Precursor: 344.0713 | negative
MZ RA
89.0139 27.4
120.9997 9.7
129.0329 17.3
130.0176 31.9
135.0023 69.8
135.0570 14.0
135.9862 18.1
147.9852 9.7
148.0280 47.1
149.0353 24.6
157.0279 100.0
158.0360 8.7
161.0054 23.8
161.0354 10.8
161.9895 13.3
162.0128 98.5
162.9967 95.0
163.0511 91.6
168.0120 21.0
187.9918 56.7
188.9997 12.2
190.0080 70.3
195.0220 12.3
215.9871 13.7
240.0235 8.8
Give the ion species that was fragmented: [M-H]-. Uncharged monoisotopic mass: 345.0783. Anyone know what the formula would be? C16H15N3O4S. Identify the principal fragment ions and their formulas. 240.0235 C12H6N3OS-, 215.9871 C9H2N3O2S-, 195.0220 C8H7N2O2S-, 190.0080 C8H4N3OS-, 187.9918 C8H2N3OS-, 162.9967 C7H3N2OS-, 162.0128 C7H4N3S-, 161.9895 C7H2N2OS-. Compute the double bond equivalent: 11. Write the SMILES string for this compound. CCc1occc1C(=O)Nc1nc(-c2c[nH]c(C(=O)OC)c2)cs1. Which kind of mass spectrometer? Bruker timsTOF Pro 2. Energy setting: 60 eV. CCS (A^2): 188.5.
